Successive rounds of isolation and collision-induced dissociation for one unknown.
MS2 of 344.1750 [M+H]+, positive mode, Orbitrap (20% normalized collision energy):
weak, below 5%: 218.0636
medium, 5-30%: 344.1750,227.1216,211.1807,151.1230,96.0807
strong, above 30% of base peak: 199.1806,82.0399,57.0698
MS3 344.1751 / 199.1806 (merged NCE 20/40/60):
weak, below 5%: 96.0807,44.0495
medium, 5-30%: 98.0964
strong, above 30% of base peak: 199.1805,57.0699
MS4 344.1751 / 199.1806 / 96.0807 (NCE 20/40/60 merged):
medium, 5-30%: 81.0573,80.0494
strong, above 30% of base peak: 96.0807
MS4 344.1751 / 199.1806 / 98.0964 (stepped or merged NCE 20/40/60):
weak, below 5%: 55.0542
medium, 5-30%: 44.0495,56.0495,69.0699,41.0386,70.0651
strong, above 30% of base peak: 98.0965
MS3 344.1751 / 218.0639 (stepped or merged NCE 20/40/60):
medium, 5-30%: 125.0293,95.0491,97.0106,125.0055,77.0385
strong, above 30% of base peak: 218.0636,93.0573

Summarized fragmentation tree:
C14H26N5O3S+, minus C3H3N3O2S gives C11H23N2O+, minus C5H13NO gives C6H10N+
C14H26N5O3S+, minus C3H3N3O2S gives C11H23N2O+, minus C5H11NO gives C6H12N+
{"formula": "C14H25N5O3S", "smiles": "n1ncc(S(=O)(=O)N2CCCC(CNC(=O)C(C)(C)C)C2)n1C"}
